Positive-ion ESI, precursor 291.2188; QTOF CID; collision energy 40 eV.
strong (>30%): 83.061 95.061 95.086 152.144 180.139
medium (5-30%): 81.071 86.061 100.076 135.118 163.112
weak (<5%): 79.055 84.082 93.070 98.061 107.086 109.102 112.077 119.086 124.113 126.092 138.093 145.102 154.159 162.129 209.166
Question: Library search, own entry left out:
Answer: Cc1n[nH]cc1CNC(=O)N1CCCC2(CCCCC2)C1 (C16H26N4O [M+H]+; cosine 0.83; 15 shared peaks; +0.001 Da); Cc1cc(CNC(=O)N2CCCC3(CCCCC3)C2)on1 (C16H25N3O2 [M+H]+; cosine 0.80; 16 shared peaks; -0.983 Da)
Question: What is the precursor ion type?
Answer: [M+H]+
Question: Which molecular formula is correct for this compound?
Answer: C16H26N4O
Question: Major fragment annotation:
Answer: 180.139 C11H18NO+, 152.144 C10H18N+, 95.061 C5H7N2+
Question: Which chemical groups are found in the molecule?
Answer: urea; piperidine; pyrazole
Question: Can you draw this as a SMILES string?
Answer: Cn1cc(CNC(=O)N2CCCC3(CCCCC3)C2)cn1
